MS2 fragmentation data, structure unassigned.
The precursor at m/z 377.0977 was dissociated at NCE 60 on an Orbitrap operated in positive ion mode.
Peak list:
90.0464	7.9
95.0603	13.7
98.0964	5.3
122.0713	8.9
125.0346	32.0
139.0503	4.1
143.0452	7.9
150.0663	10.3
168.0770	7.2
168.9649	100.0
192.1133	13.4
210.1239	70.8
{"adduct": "[M+H]+", "precursor_ion": "C17H22BrN4O+", "fragments": "192.1133 C10H14N3O+; 168.9649 C7H6Br+; 150.0663 C7H8N3O+; 122.0713 C6H8N3+; 98.0964 C6H12N+; 95.0603 C5H7N2+; 90.0464 C7H6+", "formula": "C17H21BrN4O", "rdbe": "9", "name": "N-[(4-BROMOPHENYL)METHYL]-7-PROPYL-5H,6H,7H,8H-IMIDAZO[1,2-A]PYRAZINE-2-CARBOXAMIDE", "smiles": "C(=O)(NCc1ccc(Br)cc1)c1cn2c(n1)CN(CCC)CC2"}
